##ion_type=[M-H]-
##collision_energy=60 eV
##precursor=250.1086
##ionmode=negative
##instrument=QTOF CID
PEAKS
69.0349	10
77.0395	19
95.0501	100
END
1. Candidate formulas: C13H17NO4 (+0.5 ppm), C8H18ClN5O2 (+3.9 ppm), C10H18FNO5 (-4.1 ppm), C11H22FNS2 (-7.5 ppm), C11H14FN5O (-9.4 ppm); 9 CHNOPSFCl formulas within 10 ppm
2. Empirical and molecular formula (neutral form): C13H17NO4
3. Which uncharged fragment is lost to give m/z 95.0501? C7H9NO3
4. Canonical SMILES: CCc1ccc(C(=O)N2CCCC(C(=O)O)C2)o1
